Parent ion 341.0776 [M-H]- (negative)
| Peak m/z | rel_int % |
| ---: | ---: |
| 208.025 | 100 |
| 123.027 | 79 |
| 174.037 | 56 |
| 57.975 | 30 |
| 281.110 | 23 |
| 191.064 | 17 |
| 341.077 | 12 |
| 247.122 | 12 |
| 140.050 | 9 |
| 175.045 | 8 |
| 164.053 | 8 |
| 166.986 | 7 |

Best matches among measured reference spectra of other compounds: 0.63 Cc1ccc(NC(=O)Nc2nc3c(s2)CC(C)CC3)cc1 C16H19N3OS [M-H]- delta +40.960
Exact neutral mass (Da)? 342.0861
So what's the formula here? C18H18N2OS2
Please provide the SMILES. Cc1ccc(-n2c(=S)[nH]c3sc4c(c3c2=O)CCCCC4)cc1
Instrument: Orbitrap ID-X
Which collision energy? NCE 60
